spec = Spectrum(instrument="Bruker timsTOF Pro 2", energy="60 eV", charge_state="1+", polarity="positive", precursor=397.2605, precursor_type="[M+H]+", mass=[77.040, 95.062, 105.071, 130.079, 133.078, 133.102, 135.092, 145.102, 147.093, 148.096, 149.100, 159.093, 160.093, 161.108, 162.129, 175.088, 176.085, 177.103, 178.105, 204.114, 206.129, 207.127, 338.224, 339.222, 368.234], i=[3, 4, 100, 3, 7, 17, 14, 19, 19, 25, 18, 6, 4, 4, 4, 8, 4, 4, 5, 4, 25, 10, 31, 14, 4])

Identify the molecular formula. C23H32N4O2
Which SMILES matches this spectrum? Cc1ccccc1CC(C)N(C)C(=O)Cn1cnc2c1CCNC21CCOCC1
